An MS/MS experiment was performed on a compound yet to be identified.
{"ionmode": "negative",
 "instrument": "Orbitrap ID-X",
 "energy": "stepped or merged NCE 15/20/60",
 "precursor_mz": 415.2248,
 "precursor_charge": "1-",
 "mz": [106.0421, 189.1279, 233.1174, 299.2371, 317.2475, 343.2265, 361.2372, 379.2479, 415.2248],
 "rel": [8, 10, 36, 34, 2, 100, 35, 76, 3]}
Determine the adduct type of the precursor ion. [M+Cl]-. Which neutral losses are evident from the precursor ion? ClH (hydrogen chloride) to 379.2479. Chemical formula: C22H36O5. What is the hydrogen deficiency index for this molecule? 5. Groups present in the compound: carboxylic acid; ketone; alcohol. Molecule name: Limaprost. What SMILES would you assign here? CCCCC(C)CC(O)C=CC1C(O)CC(=O)C1CCCCC=CC(=O)O.
